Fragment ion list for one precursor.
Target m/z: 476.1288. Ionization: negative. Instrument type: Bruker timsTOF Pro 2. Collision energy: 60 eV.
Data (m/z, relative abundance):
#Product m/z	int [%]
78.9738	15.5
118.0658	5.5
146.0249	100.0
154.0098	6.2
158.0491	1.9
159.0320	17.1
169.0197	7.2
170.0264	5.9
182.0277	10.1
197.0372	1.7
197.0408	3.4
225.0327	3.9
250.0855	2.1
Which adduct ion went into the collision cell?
[M-H]-
Formula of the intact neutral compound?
C25H23N3O5S
Moieties:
amide, imide, sulfonamide, benzene ring
Top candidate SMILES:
NS(=O)(=O)c1ccc(CCNC(=O)C(Cc2ccccc2)N2C(=O)c3ccccc3C2=O)cc1
